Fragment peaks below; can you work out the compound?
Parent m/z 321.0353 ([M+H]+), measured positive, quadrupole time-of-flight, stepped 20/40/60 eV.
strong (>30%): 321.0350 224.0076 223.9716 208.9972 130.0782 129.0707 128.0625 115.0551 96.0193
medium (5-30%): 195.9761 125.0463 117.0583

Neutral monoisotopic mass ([M+H]+): 321.0353 - 1.0073 = 320.0280 Da
Elemental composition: C13H13BrN4O, +2.3 ppm, RDBE 9.
Can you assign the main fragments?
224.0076 C10H11BrN+, loss of C3H3N3O
223.9716 C9H7BrNO+, loss of C4H7N3
130.0782 C10H10+, loss of C3H4BrN4O
129.0707 C10H9+, loss of C3H5BrN4O
128.0625 C10H8+, loss of C3H6BrN4O
115.0551 C9H7+, loss of C4H7BrN4O
96.0193 C3H2N3O+, loss of C10H12BrN
These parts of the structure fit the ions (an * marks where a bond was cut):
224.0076 *N1CCCC1c1cccc(Br)c1
96.0193 *C(=O)c1c[nH]nn1
Result: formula C13H13BrN4O, SMILES O=C(c1c[nH]nn1)N1CCCC1c1cccc(Br)c1
